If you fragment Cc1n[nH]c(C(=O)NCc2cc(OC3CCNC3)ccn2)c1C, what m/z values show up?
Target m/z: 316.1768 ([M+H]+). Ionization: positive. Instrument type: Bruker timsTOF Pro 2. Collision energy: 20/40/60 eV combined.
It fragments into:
#m/z,Int.
108.045,0.27
123.056,0.55
125.071,0.26
229.109,0.30
247.120,1.00
316.177,0.25
Collision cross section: 182.8
